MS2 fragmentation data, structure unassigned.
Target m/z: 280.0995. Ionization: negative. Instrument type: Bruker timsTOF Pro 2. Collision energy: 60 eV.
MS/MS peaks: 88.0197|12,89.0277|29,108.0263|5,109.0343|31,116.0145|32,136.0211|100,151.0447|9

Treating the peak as [M-H]- leaves a neutral of 280.0995 + 1.0073 = 281.1068 Da.
My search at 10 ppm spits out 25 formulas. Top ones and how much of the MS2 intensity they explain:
C14H16FNO4 +1.6 ppm, 100%
C15H12FN5 -3.2 ppm, 100%
C14H19NO3S -6.4 ppm, 100%
Candidates C14H16FNO4 and C15H12FN5 explain the spectrum equally; C14H16FNO4 is correct (+1.6 ppm, RDBE 7).
Fragment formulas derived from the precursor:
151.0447 C8H6FNO-, loss of C6H9O3
136.0211 C7H3FNO-, loss of C7H12O3
116.0145 C7H2NO-, loss of C7H13FO3
109.0343 C6H4FN-, loss of C8H11O4
108.0263 C6H3FN-, loss of C8H12O4
88.0197 C6H2N-, loss of C8H13FO4
Fragment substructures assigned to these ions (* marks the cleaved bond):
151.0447 *c1cc(NC(C)=O)ccc1F
109.0343 *Nc1ccc(F)c(*)c1
108.0263 *Nc1ccc(F)c(*)c1
Assigned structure CC(=O)Nc1ccc(F)c(C(=O)OCC2(C)COC2)c1; molecular formula C14H16FNO4.
